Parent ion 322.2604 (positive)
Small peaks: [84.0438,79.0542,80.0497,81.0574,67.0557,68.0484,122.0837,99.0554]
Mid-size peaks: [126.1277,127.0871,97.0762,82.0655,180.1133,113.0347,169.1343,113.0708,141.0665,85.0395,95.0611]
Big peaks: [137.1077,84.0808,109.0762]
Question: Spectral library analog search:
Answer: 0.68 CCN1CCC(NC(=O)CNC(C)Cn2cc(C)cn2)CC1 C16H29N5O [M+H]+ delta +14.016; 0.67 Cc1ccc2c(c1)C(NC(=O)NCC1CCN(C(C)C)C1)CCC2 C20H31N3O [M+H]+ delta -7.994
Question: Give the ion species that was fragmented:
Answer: [M+H]+
Question: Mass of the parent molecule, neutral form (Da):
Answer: 321.2529
Question: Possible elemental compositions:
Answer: C17H31N5O (+0.8 ppm), C14H32FN5O2 (-2.7 ppm), C16H35NO5 (+5.0 ppm); 7 CHNOPSFCl formulas within 10 ppm
Question: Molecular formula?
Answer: C17H31N5O
Question: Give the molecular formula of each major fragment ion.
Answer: 137.1077 C8H13N2+; 127.0871 C6H11N2O+; 126.1277 C8H16N+; 109.0762 C6H9N2+; 84.0808 C5H10N+
Question: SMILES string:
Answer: Cc1cc(C)n(CCCNC(=O)NC2CCN(C(C)C)CC2)n1
Question: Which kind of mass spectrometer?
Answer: Bruker timsTOF Pro 2
Question: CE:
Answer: 60 eV
Question: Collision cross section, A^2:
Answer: 179.8
